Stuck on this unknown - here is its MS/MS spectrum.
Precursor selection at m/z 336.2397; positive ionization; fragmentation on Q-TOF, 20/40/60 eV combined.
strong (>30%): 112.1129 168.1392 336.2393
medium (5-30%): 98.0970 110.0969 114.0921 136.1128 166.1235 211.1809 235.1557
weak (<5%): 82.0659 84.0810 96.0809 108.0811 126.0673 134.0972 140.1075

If [M+H]+ is correct, the neutral compound is 336.2397 - 1.0073 = 335.2324 Da.
Considering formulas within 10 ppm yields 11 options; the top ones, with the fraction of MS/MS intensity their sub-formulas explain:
C17H29N5O2 +0.9 ppm, 100%
C14H30FN5O3 -2.5 ppm, 80%
C15H34N3O3P -4.0 ppm, 85%
C15H28F3N5 +8.2 ppm, 93%
C12H27F2N9 -9.9 ppm, 87%
With C17H29N5O2, the peak at m/z 114.0921 becomes C6H12NO+; with C15H28F3N5 it stays unassigned.
The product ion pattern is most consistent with C17H29N5O2 (mass error +0.9 ppm, RDBE 6).
Assign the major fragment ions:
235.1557 C12H19N4O+, loss of C5H11NO
211.1809 C12H23N2O+, loss of C5H7N3O
168.1392 C10H18NO+, loss of C7H12N4O
136.1128 C9H14N+, loss of C8H16N4O2
112.1129 C7H14N+, loss of C10H16N4O2
Interpreted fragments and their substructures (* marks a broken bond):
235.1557 *C1CCCC1N(C)Cc1nnc2n1CCOC2
211.1809 *CN(C)C1CCCC1N1CCC(OC)C1
168.1392 *C1CCCC1N1CCC(OC)C1
136.1128 *C1CCN(C2CCCC2*)C1
We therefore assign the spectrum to COC1CCN(C2CCCC2N(C)Cc2nnc3n2CCOC3)C1, a compound of formula C17H29N5O2.
